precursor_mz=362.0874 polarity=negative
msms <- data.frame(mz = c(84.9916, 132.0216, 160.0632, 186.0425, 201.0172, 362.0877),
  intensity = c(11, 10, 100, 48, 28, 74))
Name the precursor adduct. [M-H]-. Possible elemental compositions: C8H14ClF4N9O (+0.2 ppm), C18H16ClF2N3O (-0.9 ppm), C16H12F3N5O2 (+1.0 ppm), C13H22ClF3NO3P (-8.6 ppm); 105 CHNOPSFCl formulas within 10 ppm. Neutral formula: C16H12F3N5O2. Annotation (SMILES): O=C(Cc1ccc(OC(F)(F)F)cc1)Nc1nnc(-c2ccccn2)[nH]1. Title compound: N-[5-(pyridin-2-yl)-4H-1,2,4-triazol-3-yl]-2-[4-(trifluoromethoxy)phenyl]acetamide. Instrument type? Bruker timsTOF Pro 2. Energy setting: stepped 20/40/60 eV. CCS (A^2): 187.6.
